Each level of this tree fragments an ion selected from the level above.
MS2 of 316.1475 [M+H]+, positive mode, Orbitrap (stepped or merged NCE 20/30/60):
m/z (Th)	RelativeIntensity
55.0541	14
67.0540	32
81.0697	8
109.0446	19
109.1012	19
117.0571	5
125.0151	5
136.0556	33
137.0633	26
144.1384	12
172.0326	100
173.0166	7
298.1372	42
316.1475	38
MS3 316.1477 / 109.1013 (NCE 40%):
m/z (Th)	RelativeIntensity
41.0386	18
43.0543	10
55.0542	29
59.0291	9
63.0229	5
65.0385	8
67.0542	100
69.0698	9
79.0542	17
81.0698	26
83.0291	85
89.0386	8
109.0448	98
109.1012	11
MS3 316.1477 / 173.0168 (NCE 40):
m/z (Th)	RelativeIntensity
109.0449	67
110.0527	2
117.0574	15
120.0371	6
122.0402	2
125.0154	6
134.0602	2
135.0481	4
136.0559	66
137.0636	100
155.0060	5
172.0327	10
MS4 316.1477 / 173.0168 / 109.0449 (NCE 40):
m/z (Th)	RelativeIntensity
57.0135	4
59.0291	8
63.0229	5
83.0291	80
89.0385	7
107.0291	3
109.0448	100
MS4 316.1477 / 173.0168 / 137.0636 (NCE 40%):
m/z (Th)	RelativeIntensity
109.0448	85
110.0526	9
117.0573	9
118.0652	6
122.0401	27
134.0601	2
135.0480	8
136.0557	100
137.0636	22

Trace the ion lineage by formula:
C16H24ClFNO2+, minus C8H11ClFNO2 gives C8H13+
C16H24ClFNO2+, minus C8H17NO gives C8H7ClFO+, minus CHClO gives C7H6F+
1. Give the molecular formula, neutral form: C16H23ClFNO2
2. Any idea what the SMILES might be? OCC(NCC(O)c1ccc(F)cc1Cl)C1CCCCC1
